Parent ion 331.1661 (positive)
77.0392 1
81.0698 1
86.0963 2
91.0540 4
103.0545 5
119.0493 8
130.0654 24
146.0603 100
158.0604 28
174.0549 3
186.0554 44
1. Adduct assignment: [M+H]+
2. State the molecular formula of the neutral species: C18H22N2O4
3. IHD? 9
4. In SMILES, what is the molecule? c1(-c2ocnc2C(=O)NCC(O)C2CCOCC2)ccc(C)cc1
5. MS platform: Bruker timsTOF Pro 2
6. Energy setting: 40 eV
7. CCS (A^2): 182.0
